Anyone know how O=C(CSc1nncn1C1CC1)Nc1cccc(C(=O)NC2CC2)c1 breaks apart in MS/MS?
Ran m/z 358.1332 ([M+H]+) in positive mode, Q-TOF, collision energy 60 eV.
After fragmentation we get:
# MZ|intensity [%]
136.022|100
164.017|69
132.045|60
104.050|58
192.012|40
121.012|30
109.011|27
92.050|20
